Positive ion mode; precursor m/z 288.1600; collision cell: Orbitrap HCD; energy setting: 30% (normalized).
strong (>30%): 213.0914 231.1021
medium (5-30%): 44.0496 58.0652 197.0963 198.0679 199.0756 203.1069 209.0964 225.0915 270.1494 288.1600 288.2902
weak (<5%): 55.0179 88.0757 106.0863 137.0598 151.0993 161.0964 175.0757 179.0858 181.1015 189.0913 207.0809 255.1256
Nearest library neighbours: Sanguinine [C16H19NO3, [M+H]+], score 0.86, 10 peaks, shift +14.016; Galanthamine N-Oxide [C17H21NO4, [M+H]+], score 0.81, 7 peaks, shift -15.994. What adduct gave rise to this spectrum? [M+H]+. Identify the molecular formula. C17H21NO3. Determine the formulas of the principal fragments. 270.1494 C17H20NO2+; 231.1021 C14H15O3+; 225.0915 C15H13O2+; 213.0914 C14H13O2+; 209.0964 C15H13O+; 203.1069 C13H15O2+; 197.0963 C14H13O+; 58.0652 C3H8N+. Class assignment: Galanthamine-type amaryllidaceae alkaloids. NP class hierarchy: Alkaloids > Tyrosine alkaloids > Amarylidaceae alkaloids. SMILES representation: COc1ccc2c3c1OC1CC(O)C=CC31CCN(C)C2. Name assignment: galanthamine. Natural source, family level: Amaryllidaceae.
